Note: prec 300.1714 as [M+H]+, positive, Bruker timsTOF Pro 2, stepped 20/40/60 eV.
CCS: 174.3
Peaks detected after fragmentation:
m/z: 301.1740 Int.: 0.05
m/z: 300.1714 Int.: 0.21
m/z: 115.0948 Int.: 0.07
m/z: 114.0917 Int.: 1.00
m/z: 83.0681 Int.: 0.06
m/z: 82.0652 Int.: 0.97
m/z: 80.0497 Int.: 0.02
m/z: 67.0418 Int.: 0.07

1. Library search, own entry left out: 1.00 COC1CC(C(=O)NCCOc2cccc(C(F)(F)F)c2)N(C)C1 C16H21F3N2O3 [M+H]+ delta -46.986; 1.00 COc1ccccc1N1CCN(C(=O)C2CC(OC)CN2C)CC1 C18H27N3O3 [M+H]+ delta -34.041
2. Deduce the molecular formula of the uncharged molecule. C17H21N3O2
3. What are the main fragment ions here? 114.0917 C6H12NO+, 82.0652 C5H8N+, 67.0418 C4H5N+
4. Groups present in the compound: amide; methoxy; tertiary amine; nitrile; benzene ring; pyrrolidine
5. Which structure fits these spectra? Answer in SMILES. COC1CC(C(=O)NC2(c3cccc(C#N)c3)CC2)N(C)C1
